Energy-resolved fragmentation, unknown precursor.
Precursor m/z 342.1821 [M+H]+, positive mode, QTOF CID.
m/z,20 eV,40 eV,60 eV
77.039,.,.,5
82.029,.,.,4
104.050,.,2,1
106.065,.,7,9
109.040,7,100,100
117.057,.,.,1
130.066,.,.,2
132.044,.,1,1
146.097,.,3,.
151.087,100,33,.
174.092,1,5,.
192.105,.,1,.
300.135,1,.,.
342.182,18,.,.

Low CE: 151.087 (C8H11N2O+) most intense. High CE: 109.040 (C5H5N2O+) most intense.
FORMULA: C19H23N3O3
SMILES: C1(COC(=O)c2cnn(C(C)C)c2C)CC(=O)N(c2ccccc2)C1
